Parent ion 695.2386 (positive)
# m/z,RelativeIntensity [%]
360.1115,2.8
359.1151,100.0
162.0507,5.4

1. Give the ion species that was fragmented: [2M+Na]+
2. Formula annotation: C15H20N4O3S
3. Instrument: Bruker timsTOF Pro 2
4. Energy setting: 40 eV
5. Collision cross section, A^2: 268.9
